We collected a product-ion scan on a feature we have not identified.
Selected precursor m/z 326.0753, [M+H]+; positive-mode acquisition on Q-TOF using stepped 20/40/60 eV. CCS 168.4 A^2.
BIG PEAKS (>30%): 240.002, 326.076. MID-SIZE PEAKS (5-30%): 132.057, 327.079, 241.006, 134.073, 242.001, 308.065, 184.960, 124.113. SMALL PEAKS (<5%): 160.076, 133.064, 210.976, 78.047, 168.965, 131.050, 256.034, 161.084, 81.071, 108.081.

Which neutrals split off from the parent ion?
H2O (water) to 308.065
Which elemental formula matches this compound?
C15H20BrNO2
Substructures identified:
alcohol; tertiary amine; benzene ring; aryl bromide
Annotation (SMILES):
Brc1ccc2c(c1)CN(CCC1(O)CCC1)CCO2
Library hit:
1-[2-(7-bromo-2,3,4,5-tetrahydro-1,4-benzoxazepin-4-yl)ethyl]cyclobutan-1-ol
